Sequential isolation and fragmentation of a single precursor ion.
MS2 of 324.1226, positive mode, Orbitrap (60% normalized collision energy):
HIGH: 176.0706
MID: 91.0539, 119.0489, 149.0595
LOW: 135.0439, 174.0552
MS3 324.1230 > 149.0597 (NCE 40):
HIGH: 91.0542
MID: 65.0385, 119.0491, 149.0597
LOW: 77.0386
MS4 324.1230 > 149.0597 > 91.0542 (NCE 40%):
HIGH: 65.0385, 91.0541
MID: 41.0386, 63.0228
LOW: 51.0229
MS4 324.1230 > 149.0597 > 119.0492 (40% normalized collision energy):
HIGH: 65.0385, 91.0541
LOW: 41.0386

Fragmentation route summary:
C19H18NO4+ -(C10H9NO2)-> C9H9O2+ -(C2H2O2)-> C7H7+
C19H18NO4+ -(C10H9NO2)-> C9H9O2+ -(CH2O)-> C8H7O+
Q: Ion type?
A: [M+H]+
Q: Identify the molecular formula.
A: C19H17NO4
Q: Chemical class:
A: Alkaloids and derivatives > Protoberberine alkaloids and derivatives
Q: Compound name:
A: (S)-Stylopine
Q: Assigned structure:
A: c1cc2c(c3c1CC1c4cc5c(cc4CCN1C3)OCO5)OCO2
